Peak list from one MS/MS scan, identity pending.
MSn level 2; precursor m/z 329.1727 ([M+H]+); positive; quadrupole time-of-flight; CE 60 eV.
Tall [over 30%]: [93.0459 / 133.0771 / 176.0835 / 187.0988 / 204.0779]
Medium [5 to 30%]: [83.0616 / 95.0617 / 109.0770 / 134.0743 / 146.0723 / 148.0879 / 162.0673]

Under [M+H]+, neutral M equals 329.1727 - 1.0073 = 328.1654 Da.
The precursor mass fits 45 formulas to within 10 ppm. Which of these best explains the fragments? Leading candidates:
C16H20N6O2 +2.0 ppm, 100%
C11H21ClN10 +4.6 ppm, 91%
C15H24N2O6 +6.1 ppm, 93%
C13H24N6O2S -8.3 ppm, 93%
C11H18F2N10 -9.1 ppm, 87%
Fragment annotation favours C16H20N6O2, with a +2.0 ppm error and RDBE of 10.
Annotated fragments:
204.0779 C10H10N3O2+, loss of C6H11N3
187.0988 C10H11N4+, loss of C6H10N2O2
176.0835 C9H10N3O+, loss of C7H11N3O
146.0723 C8H8N3+, loss of C8H13N3O2
133.0771 C8H9N2+, loss of C8H12N4O2
95.0617 C5H7N2+, loss of C11H14N4O2
93.0459 C5H5N2+, loss of C11H16N4O2
Explained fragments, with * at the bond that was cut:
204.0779 *C(=O)CCC(*)NC(=O)c1nccc(C)n1
95.0617 *c1nccc(C)n1
93.0459 *c1nccc(C)n1
The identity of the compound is Cn1ccnc1C1C(NC(=O)c2nccc(C)n2)CCC(=O)N1C, formula C16H20N6O2.
